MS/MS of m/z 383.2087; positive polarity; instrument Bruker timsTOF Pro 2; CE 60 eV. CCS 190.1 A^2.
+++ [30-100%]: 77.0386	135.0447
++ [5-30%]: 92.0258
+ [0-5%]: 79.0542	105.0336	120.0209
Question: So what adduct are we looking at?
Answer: [M+H]+
Question: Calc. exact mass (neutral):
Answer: 382.2005
Question: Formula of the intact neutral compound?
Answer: C21H26N4O3
Question: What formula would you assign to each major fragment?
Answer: 135.0447 C8H7O2+, 105.0336 C7H5O+, 79.0542 C6H7+, 77.0386 C6H5+
Question: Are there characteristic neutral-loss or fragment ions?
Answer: 135.0447 = methylenedioxybenzyl or methoxybenzoyl; 105.0336 = benzoyl; 77.0386 = phenyl
Question: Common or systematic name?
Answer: N-[1-(2-methoxybenzoyl)azepan-4-yl]-N-[(pyrimidin-5-yl)methyl]acetamide
Question: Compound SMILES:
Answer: COc1ccccc1C(=O)N1CCCC(N(Cc2cncnc2)C(C)=O)CC1
